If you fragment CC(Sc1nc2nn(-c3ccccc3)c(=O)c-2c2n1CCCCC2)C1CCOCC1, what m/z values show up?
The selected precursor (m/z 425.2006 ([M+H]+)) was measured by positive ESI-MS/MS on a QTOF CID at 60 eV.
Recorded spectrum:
S [over 30%]: [313.1124,257.0498,258.0562,271.0653,259.0614]
M [5 to 30%]: [198.0673,96.0808,95.0859,199.0745,200.0820,242.0387,155.0613]
CCS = 211.2
